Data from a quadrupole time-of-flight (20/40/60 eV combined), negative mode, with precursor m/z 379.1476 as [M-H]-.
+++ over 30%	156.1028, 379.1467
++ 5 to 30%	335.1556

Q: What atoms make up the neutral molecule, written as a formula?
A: C19H22F2N2O4
Q: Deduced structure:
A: O=C(O)CCC1CCCN(C(=O)C2CCN(c3cc(F)cc(F)c3)C2=O)C1
